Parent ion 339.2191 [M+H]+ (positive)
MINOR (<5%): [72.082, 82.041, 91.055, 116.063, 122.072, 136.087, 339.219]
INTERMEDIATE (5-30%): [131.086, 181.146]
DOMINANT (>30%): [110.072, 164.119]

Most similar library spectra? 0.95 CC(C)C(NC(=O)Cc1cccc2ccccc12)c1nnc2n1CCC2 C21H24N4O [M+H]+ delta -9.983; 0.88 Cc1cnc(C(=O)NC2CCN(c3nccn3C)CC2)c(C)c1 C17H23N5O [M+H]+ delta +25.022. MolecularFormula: C20H26N4O. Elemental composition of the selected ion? C20H27N4O+. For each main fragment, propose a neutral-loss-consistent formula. 181.146 C9H17N4+, 164.119 C9H14N3+, 131.086 C10H11+, 110.072 C5H8N3+, 72.082 C4H10N+. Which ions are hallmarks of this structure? 91.055 = benzyl/tropylium. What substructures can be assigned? amide, benzene ring. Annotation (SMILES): Cc1ccc(C=CCC(=O)NC(c2nnc3n2CCC3)C(C)C)cc1. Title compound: N-(2-methyl-1-{5H,6H,7H-pyrrolo[2,1-c][1,2,4]triazol-3-yl}propyl)-4-(4-methylphenyl)but-3-enamide. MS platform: Bruker timsTOF Pro 2. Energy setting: 40 eV. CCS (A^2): 190.4.
